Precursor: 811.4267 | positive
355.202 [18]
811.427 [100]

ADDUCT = [M+H]+
FORMULA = C46H58N4O9
FRAGMENTS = 355.202 C21H27N2O3+
SMILES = CCC1(O)CC2CN(CCc3c([nH]c4ccccc34)C(C(=O)OC)(c3cc4c(cc3OC)N(C)C3C(O)(C(=O)OC)C(OC(C)=O)C5(CC)C=CCN6CCC43C65)C2)C1
NAME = vinblastine
REPORTED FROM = Catharanthus roseus, Catharanthus trichophyllus, Catharanthus ovalis
INSTRUMENT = Orbitrap ID-X
COLLISION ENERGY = NCE 20%
